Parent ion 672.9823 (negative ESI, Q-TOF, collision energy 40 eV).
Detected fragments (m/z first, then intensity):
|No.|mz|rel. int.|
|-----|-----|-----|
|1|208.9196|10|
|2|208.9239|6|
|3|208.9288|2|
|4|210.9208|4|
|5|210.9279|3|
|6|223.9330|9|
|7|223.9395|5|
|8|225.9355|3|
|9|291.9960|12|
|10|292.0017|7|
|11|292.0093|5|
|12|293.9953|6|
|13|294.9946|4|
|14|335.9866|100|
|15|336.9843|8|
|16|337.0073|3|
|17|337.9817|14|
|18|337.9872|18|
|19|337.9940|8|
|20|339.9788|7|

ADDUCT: [2M-H]-
FORMULA: C12H13Cl2NO4S
FRAGMENTS: 335.9866 C12H12Cl2NO4S-, 208.9239 C6H3Cl2O2S-
RDBE: 6
GROUPS: carboxylic acid, sulfonamide, benzene ring, piperidine, aryl chloride
NAME: 1-(3,5-dichlorobenzenesulfonyl)piperidine-4-carboxylic acid
SMILES: O=C(O)C1CCN(S(=O)(=O)c2cc(Cl)cc(Cl)c2)CC1
